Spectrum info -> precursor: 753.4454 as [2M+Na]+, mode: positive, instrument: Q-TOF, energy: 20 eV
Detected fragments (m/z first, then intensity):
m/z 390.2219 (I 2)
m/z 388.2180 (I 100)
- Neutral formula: C17H30F3N3O2
